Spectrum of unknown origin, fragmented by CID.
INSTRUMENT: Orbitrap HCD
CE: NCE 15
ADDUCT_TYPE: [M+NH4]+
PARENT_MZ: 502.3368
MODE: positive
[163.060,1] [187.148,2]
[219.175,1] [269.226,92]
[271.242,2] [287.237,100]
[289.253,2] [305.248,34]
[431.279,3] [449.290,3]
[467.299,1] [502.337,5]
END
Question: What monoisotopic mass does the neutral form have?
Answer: 484.3036
Question: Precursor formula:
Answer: C26H48NO8+
Question: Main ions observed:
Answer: 305.248 C20H33O2+, 287.237 C20H31O+, 269.226 C20H29+
Question: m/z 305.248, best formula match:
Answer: C20H33O2+
Question: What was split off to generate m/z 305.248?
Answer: C6H15NO6
Question: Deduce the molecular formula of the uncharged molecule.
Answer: C26H44O8
Question: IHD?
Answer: 5
Question: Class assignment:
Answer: Lipids and lipid-like molecules > Prenol lipids > Terpene glycosides
Question: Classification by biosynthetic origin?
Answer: Terpenoids / Diterpenoids / Labdane diterpenoids
Question: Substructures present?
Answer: alcohol, glycoside
Question: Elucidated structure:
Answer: OC1C(O)C(CO)OC(OC2CC3C(C)(C)C(O)CCC3(C)C(CCC(C)=CCO)C2=C)C1O
Question: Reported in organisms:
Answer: Acanthospermum hispidum
